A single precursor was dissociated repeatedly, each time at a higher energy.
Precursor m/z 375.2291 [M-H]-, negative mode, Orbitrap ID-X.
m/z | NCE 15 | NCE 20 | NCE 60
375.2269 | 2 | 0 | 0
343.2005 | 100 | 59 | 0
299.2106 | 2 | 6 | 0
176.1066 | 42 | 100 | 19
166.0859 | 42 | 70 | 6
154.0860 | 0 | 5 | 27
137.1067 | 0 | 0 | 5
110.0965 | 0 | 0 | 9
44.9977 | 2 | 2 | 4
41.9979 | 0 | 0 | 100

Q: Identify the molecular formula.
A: C21H32N2O4
Q: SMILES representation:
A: C(=O)(NCCC(=O)NC(CC(C)C)C(=O)OC)c1ccc(C(C)(C)C)cc1
